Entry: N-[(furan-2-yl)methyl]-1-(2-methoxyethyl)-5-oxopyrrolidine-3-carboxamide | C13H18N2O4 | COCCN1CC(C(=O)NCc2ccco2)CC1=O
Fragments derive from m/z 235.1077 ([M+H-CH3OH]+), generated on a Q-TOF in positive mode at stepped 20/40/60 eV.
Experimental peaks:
81.034	508
82.065	101
110.060	491
167.083	28
235.109	999
Collision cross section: 153.4
